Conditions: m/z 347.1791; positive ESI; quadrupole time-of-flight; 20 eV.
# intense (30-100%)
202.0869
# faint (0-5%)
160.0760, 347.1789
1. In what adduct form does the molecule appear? [M+H]+
2. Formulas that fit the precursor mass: C19H26N2O2S (+0.9 ppm), C16H25ClF2N4 (-5.1 ppm), C12H23FN8OS (+5.4 ppm), C9H21F3N8O3 (+8.5 ppm); 56 CHNOPSFCl formulas within 10 ppm
3. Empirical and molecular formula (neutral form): C19H26N2O2S
4. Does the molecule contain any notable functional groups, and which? amide; thioether; benzene ring
5. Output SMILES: CSC1CCCC1N(C)C(=O)c1ccc2c(c1)CCCN2C(C)=O
